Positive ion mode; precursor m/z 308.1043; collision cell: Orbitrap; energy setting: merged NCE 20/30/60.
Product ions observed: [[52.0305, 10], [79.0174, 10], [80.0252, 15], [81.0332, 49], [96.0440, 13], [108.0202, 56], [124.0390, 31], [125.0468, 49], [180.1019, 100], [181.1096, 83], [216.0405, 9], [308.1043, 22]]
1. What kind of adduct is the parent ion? [M+H]+
2. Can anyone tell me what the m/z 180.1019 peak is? C10H14NO2+
3. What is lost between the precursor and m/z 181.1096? C6H4ClO
4. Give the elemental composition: C16H18ClNO3
5. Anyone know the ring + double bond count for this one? 8
6. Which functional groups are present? amide, benzene ring, furan, aryl chloride
7. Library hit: N-(sec-butyl)-5-[(4-chlorophenoxy)methyl]-2-furamide
8. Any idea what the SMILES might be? CCC(C)NC(=O)c1ccc(COc2ccc(Cl)cc2)o1
